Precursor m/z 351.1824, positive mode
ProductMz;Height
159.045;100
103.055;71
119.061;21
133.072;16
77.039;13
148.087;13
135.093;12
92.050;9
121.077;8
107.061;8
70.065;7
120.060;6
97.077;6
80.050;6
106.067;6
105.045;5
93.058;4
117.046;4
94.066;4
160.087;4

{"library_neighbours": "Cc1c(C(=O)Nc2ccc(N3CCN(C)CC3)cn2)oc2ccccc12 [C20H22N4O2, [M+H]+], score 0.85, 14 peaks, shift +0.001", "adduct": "[M+H]+", "candidate_formulas": "C20H22N4O2 (+2.4 ppm), C14H24F2N4O4 (-4.1 ppm), C13H19FN10O (+6.8 ppm); 45 CHNOPSFCl formulas within 10 ppm", "formula": "C20H22N4O2", "smiles": "Cc1cccc2cc(C(=O)Nc3ccc(N4CCN(C)CC4)cn3)oc12", "instrument": "Bruker timsTOF Pro 2", "collision_energy": "60 eV", "ccs": "202.1"}
